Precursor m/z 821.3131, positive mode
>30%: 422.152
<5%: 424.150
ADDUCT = [2M+Na]+
NEUTRAL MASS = 399.1617
FORMULA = C21H25N3O3S
INSTRUMENT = Bruker timsTOF Pro 2
COLLISION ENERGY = 40 eV
CCS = 276.7
